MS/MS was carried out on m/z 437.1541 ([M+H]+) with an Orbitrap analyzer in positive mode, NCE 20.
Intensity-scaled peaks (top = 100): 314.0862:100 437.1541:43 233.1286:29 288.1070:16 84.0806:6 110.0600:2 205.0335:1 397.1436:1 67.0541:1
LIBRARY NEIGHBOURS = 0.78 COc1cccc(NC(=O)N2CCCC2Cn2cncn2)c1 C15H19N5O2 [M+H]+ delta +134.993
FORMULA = C19H19F3N6O3
PRECURSOR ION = C19H20F3N6O3+
GROUPS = methoxy; urea; benzene ring; pyrrolidine; trifluoromethyl
SMILES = COc1ccccc1NC(=O)N1CCC(COc2ccc3nnc(C(F)(F)F)n3n2)C1
